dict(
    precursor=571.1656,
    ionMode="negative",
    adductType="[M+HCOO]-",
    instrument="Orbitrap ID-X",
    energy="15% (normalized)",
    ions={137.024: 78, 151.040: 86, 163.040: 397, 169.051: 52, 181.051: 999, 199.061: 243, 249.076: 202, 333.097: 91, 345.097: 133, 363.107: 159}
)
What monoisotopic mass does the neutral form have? 526.1686. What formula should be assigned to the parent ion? C25H31O15-. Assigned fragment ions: 363.107 C18H19O8-; 249.076 C13H13O5-; 199.061 C9H11O5-; 181.051 C9H9O4-; 163.040 C9H7O3-. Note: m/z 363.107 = C18H19O8-. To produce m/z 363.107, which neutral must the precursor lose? C7H12O7. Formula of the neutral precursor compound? C24H30O13. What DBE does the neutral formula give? 10. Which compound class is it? Phenylpropanoids and polyketides > Tannins > Hydrolyzable tannins. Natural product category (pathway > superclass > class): Terpenoids; Monoterpenoids. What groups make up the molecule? ester; alcohol; methoxy; glycoside; benzene ring; epoxide. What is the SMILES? COc1ccc(C(=O)OC2C3C=COC(OC4OC(CO)C(O)C(O)C4O)C3C3(CO)OC23)cc1OC. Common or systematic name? 6-O-Veratroylcatalpol. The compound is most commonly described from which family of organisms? Plantaginaceae.
